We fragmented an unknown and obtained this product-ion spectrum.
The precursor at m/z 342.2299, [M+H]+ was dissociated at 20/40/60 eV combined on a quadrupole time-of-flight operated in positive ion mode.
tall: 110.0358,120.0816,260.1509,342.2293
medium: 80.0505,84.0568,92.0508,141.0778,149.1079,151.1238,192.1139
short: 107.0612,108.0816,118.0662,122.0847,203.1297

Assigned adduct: [M+H]+. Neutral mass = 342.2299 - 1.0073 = 341.2226 Da.
Note: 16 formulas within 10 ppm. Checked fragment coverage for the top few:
C16H28FN5O2 -0.2 ppm, 77%
C19H27N5O +3.1 ppm, 100%
C16H31N5OS -6.8 ppm, 77%
best_formula=C19H27N5O ppm_error=+3.1 rdbe=9
Main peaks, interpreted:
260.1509 C13H18N5O+, loss of C6H10
192.1139 C10H14N3O+, loss of C9H14N2
151.1238 C9H15N2+, loss of C10H13N3O
141.0778 C5H9N4O+, loss of C14H19N
120.0816 C8H10N+, loss of C11H18N4O
110.0358 C4H4N3O+, loss of C15H24N2
92.0508 C6H6N+, loss of C13H22N4O
Suggested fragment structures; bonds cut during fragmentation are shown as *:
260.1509 *n1nccc1NC(=O)N(C)C(CC)c1ccncc1
141.0778 *N(C)C(=O)Nc1ccnn1*
120.0816 *C(CC)c1ccncc1
110.0358 *C(=O)Nc1ccnn1*
Formula C19H27N5O - structure CCC(c1ccncc1)N(C)C(=O)Nc1ccnn1C1CCCCC1.
